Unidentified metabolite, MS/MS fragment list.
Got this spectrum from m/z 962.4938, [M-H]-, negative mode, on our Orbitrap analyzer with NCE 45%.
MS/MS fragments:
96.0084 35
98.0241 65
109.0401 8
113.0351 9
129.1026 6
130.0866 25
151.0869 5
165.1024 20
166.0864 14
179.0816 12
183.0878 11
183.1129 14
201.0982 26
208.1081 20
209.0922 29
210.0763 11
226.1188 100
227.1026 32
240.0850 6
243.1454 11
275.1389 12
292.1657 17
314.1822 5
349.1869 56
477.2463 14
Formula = C43H69N11O14
Smiles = CC(C)CC(NC(=O)C(CC(N)=O)NC(=O)C(CC(C)C)NC(=O)C(CC(N)=O)NC(=O)C(C)NC(=O)CNC(=O)C(CO)NC(=O)C(CC(C)C)NC(=O)C(N)Cc1ccc(O)cc1)C(=O)O
Name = Carcinoembryonic Antigen CEA
